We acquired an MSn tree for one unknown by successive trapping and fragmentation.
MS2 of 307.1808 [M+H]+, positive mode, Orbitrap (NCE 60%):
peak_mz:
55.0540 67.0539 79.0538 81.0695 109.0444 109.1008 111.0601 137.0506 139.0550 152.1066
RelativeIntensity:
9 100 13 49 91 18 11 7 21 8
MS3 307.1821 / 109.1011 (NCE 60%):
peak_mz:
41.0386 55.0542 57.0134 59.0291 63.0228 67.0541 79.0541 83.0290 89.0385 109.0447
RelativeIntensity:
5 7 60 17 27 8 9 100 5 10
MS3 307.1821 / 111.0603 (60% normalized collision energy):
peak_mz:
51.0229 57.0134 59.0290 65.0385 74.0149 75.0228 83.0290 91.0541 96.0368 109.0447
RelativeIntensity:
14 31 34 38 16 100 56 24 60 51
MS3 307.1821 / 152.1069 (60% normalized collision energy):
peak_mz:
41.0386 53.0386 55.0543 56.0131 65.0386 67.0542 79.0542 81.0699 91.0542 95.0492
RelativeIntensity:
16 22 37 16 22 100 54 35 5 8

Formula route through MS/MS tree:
C17H24FN2O2+, minus C9H11FN2O2 gives C8H13+
C17H24FN2O2+, minus C10H16N2O2 gives C7H8F+
C17H24FN2O2+, minus C8H10FNO gives C9H14NO+
1. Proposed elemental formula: C17H23FN2O2
2. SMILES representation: COc1ccc(F)cc1CNC(=O)N1CCC2(CCC2)CC1
